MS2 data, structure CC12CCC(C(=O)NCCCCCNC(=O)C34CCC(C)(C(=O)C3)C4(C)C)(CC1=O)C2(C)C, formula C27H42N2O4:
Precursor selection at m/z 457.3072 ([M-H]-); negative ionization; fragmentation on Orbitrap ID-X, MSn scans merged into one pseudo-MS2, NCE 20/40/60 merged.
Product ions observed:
41.0142 78
41.9981 171 CNO-
109.0655 49 C7H9O-
111.0810 124 C7H11O-
149.0966 61 C10H13O-
151.1120 765 C10H15O-
176.0280 999
177.0312 519
194.1176 613 C11H16NO2-
457.3051 272 C27H41N2O4-
